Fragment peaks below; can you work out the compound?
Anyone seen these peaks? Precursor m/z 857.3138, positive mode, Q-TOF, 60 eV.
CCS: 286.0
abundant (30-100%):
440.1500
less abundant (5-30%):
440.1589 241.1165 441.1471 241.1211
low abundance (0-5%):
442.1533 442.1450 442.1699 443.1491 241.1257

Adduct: [2M+Na]+
Neutral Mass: 417.1610
Precursor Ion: C44H54N2NaO10S2+
Formula: C22H27NO5S
Rdbe: 10
Groups: amide, sulfone, methoxy, benzene ring
Smiles: COc1ccc(CC(NC(=O)CC2CCS(=O)(=O)C2)c2ccc(OC)cc2)cc1
